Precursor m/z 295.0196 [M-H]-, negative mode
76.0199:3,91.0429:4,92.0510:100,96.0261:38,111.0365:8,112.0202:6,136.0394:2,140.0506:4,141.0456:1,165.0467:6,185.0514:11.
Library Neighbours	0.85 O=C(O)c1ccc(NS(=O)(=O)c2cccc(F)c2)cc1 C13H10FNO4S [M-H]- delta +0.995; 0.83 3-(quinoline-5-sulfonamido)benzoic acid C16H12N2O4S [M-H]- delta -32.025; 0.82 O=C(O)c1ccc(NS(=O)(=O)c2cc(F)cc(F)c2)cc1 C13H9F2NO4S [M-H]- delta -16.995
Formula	C12H9FN2O4S
Groups	carboxylic acid; aniline nitrogen; sulfonamide; benzene ring; pyridine; aryl fluoride
Smiles	O=C(O)c1cccc(NS(=O)(=O)c2cncc(F)c2)c1
Instrument	Bruker timsTOF Pro 2
Collision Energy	60 eV
Ccs	159.2
